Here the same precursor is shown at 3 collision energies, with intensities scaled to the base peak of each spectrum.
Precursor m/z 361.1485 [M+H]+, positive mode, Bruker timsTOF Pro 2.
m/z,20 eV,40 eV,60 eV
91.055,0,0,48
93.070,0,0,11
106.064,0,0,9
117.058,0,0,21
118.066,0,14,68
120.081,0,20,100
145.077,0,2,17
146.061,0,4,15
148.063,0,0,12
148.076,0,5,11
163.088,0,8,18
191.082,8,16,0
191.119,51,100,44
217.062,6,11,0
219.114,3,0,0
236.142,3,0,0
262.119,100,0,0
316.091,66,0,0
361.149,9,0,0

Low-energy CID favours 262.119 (C13H16N3O3+), whereas high-energy CID favours 120.081 (C8H10N+).
fragments: 316.091 C13H13F3N3O3+, 262.119 C13H16N3O3+, 217.062 C11H9N2O3+, 148.076 C9H10NO+, 148.063 C8H8N2O+, 120.081 C8H10N+, 118.066 C8H8N+, 93.070 C7H9+
formula: C15H19F3N4O3
smiles: CCNC(=O)c1ccc(C)c(NCC(=O)NC(=O)NCC(F)(F)F)c1
name: N-ethyl-4-methyl-3-[(2-oxo-2-{[(2,2,2-trifluoroethyl)carbamoyl]amino}ethyl)amino]benzamide
